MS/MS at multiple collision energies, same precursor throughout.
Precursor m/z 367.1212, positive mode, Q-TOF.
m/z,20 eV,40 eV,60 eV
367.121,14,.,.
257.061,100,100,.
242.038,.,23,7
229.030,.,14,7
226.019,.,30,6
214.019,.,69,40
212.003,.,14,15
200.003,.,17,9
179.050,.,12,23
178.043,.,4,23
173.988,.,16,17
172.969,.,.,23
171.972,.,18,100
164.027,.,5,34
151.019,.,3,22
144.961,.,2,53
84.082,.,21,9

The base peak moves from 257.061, C12H15Cl2N2+, at the lowest energy to 171.972, C7H4Cl2N+, at the highest.
1. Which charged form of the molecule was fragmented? [M+H]+
2. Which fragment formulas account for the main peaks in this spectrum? 257.061 C12H15Cl2N2+; 242.038 C11H12Cl2N2+; 229.030 C10H11Cl2N2+; 226.019 C11H10Cl2N+; 214.019 C10H10Cl2N+; 212.003 C10H8Cl2N+; 200.003 C9H8Cl2N+; 179.050 C10H10ClN+
3. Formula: C16H20Cl2N6
4. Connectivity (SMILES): Clc1ccc(N2CCCN(Cc3nnnn3C3CC3)CC2)cc1Cl
